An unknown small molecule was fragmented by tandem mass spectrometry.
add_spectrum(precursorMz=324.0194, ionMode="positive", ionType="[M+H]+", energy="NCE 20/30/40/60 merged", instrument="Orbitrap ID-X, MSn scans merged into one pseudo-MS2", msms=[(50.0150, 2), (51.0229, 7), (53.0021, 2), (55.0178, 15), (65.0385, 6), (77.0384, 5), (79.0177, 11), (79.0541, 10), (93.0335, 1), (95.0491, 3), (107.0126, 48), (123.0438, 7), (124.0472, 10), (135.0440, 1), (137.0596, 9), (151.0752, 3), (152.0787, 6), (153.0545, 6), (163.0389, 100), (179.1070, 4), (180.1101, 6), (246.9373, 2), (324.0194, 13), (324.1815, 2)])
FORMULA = C15H11Cl2NO3
GROUPS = amide; benzene ring; aryl chloride
SMILES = O=C(Nc1cc(Cl)cc(Cl)c1)c1ccc2c(c1)OCCO2
